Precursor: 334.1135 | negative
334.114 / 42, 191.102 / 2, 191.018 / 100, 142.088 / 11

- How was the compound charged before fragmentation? [M-H]-
- MolecularFormula: C12H16F3N5O3
- Which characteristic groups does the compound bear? carboxylic acid; urea; piperidine; trifluoromethyl
- What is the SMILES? CC1CN(C(=O)NCc2nc(C(F)(F)F)n[nH]2)CCC1C(=O)O
- Instrument: Bruker timsTOF Pro 2
- Which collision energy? 20 eV
- CCS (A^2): 167.8
